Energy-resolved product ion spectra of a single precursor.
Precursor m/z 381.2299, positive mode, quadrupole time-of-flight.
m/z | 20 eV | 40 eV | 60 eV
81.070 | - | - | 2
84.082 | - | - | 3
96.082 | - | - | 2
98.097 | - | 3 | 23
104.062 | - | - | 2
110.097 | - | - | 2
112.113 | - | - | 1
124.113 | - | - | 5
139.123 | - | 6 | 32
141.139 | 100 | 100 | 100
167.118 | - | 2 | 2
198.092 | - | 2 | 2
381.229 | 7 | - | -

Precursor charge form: [M+H]+
Fragmentation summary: 141.139 C8H17N2+, 139.123 C8H15N2+, 98.097 C6H12N+
Chemical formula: C22H28N4O2
2D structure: O=C(NCc1ccc(Cn2ccccc2=O)cc1)N1CCN2CCCCC2C1
